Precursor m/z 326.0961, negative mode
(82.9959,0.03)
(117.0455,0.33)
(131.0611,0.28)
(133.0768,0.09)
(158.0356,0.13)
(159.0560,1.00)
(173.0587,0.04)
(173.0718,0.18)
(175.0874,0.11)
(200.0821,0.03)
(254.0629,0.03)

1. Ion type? [M-H]-
2. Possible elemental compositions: C14H15F2N3O4 (+1.0 ppm), C10H20ClFN5O2P (+2.0 ppm), C17H17N3O2S (-2.4 ppm), C10H19F5NO3P (+3.4 ppm), C14H19Cl2N5 (+5.0 ppm); 32 CHNOPSFCl formulas within 5 ppm
3. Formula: C17H17N3O2S
4. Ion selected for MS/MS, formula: C17H16N3O2S-
5. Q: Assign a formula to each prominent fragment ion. 254.0629 C15H12NOS-; 175.0874 C10H11N2O-; 173.0718 C10H9N2O-; 173.0587 C9H7N3O-; 159.0560 C9H7N2O-; 133.0768 C8H9N2-; 131.0611 C8H7N2-; 117.0455 C7H5N2-
6. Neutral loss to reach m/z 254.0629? C2H4N2O
7. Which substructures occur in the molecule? amide; benzene ring; thiophene
8. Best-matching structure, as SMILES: CC(=O)Nc1ccc(C2=NN(C(C)=O)C(c3cccs3)C2)cc1
9. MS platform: Orbitrap ID-X
10. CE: NCE 60
